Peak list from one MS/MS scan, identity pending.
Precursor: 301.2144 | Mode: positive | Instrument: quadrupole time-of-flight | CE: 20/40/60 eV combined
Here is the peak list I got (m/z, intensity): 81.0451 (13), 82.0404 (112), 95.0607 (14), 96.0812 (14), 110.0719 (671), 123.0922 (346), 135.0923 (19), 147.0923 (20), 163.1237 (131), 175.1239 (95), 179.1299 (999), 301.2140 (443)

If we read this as [M+H]+, the neutral should be 301.2144 - 1.0073 = 300.2071 Da.
Candidates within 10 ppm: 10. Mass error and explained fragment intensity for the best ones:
C13H25FN6O -0.9 ppm, 95%
C16H24N6 +2.9 ppm, 100%
C15H29ClN4 -3.2 ppm, 48%
C13H28N6S -8.3 ppm, 95%
Scoring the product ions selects C16H24N6 (mass error +2.9 ppm, RDBE 8).
How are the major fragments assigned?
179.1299 C9H15N4+, loss of C7H10N2
163.1237 C10H15N2+, loss of C6H10N4
123.0922 C7H11N2+, loss of C9H14N4
110.0719 C5H8N3+, loss of C11H17N3
82.0404 C3H4N3+, loss of C13H21N3
Q: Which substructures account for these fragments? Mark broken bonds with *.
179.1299 *C1CCCN1Cc1cn(CC)nn1
163.1237 *CCC(*)c1nc2c([nH]1)CCCC2
123.0922 *c1nc2c([nH]1)CCCC2
110.0719 *Cc1cn(CC)nn1
The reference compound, CCn1cc(CN2CCCC2c2nc3c([nH]2)CCCC3)nn1, has the formula C16H24N6.
